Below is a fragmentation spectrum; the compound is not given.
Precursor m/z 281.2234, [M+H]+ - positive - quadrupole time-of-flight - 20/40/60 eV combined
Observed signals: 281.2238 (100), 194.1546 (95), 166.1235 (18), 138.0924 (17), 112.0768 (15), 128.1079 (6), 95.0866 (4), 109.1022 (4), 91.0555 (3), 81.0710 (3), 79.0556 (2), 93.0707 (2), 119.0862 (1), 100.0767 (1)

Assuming [M+H]+, subtracting the adduct gives 281.2234 - 1.0073 = 280.2161 Da for the neutral.
10 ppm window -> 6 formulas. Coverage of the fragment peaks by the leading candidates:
C13H29FN2O3 -0.3 ppm, 1%
C16H28N2O2 +3.7 ppm, 100%
C9H25FN8O +9.2 ppm, 71%
Fragment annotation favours C16H28N2O2, with a +3.7 ppm error and RDBE of 4.
What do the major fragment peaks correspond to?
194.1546 C12H20NO+, loss of morpholine (C4H9NO)
166.1235 C10H16NO+, loss of C6H13NO
138.0924 C8H12NO+, loss of C8H17NO
128.1079 C7H14NO+, loss of C9H15NO
112.0768 C6H10NO+, loss of C10H19NO
Structural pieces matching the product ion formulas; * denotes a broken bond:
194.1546 *CC(C)NC(=O)C1(C2CCC2)CCC1
166.1235 *C(*)NC(=O)C1(C2CCC2)CCC1
138.0924 *CC(C)NC(=O)C1(*)CCC1
128.1079 *C(C)CN1CCOCC1
Our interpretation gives N-[1-(morpholin-4-yl)propan-2-yl]-[1,1'-bi(cyclobutane)]-1-carboxamide (C16H28N2O2): C1CCC1C1(C(=O)NC(C)CN2CCOCC2)CCC1
Caveat: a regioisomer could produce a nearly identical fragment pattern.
